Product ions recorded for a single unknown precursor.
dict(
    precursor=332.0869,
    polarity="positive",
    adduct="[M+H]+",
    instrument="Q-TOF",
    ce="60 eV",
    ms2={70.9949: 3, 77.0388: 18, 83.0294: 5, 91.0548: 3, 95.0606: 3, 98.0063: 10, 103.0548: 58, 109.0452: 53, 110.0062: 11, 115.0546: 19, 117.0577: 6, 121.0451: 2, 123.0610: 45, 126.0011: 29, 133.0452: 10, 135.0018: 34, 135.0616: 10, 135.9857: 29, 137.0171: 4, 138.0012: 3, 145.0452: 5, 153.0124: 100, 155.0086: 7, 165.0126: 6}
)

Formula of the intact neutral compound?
C16H14FN3O2S
SMILES:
Fc1ccc(CCNC(=O)Cn2cnc3ccsc3c2=O)cc1
Substance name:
N-[2-(4-fluorophenyl)ethyl]-2-{4-oxo-3H,4H-thieno[3,2-d]pyrimidin-3-yl}acetamide
